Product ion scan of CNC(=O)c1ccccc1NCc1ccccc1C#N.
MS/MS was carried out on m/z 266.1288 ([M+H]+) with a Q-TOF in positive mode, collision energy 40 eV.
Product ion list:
77.0383:3 116.0498:6 130.0290:2 180.0813:2 190.0660:3 192.0782:2 193.0893:7 205.0768:3 206.0844:7 207.0917:11 217.0766:2 218.0833:2 233.0712:3 234.0793:20 235.0871:100
Collision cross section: 157.3
